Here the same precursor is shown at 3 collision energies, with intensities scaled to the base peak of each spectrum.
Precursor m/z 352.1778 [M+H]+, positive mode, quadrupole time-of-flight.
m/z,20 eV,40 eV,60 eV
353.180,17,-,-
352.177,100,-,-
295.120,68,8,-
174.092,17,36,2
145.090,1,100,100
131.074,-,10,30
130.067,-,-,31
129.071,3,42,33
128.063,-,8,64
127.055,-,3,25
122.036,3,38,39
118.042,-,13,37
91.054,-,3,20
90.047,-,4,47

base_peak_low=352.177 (C19H22N5O2+); base_peak_high=145.090 (C10H11N+)
FRAGMENTS	295.120 C16H15N4O2+, 174.092 C11H12NO+, 145.090 C10H11N+, 131.074 C9H9N+, 130.067 C9H8N+, 129.071 C10H9+, 128.063 C10H8+, 127.055 C10H7+
FORMULA	C19H21N5O2
SMILES	Nc1ncncc1C(=O)N(Cc1ccc(C(=O)NC2CC2)cc1)C1CC1
